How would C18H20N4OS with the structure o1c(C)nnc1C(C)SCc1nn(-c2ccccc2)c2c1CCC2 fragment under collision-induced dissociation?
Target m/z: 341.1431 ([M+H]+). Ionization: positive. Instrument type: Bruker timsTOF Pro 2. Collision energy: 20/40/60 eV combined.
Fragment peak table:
77.0389 6
104.0502 3
112.0224 6
117.0583 6
128.0541 3
130.0665 5
142.0663 2
156.0808 11
157.0883 5
168.0785 3
169.0789 3
170.0950 4
182.0840 2
197.1080 100
229.0799 15
341.1438 20
